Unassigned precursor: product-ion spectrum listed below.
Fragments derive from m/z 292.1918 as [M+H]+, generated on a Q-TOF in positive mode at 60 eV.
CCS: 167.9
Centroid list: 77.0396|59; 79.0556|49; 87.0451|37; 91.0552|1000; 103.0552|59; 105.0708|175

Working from [M+H]+: M = 292.1918 - 1.0073 = 291.1845 Da.
Accurate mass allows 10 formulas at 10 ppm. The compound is C17H25NO3 (+3.7 ppm, 6 rings plus double bonds).
Fragment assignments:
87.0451 C4H7O2+, loss of C13H19NO
79.0556 C6H7+, loss of C11H19NO3
77.0396 C6H5+, loss of C11H21NO3; phenyl
This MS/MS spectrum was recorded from CCC(CC)(CNC(=O)C1COCCO1)c1ccccc1, which has the formula C17H25NO3.
